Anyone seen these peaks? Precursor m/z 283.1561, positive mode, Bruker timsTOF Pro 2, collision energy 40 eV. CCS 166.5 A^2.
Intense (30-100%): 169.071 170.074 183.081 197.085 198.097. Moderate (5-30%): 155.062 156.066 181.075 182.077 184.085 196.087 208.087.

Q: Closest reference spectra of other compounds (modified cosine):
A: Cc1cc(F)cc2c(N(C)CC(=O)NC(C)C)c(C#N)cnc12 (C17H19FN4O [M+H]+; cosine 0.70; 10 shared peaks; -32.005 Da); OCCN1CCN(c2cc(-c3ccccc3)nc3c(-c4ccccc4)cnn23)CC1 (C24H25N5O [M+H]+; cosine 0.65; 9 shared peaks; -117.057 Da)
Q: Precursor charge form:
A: [M+H]+
Q: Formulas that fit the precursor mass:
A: C16H18N4O (+2.7 ppm), C8H22N6O3S (+5.0 ppm), C15H22O5 (+7.4 ppm); 19 CHNOPSFCl formulas within 10 ppm
Q: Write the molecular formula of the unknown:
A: C16H18N4O
Q: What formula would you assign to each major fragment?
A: 197.085 C11H9N4+; 196.087 C12H10N3+; 170.074 C10H8N3+
Q: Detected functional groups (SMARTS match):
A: aniline nitrogen; nitrile; benzene ring; pyrazole
Q: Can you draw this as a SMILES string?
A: CC1CN(c2cccc(-n3cccn3)c2C#N)CCCO1
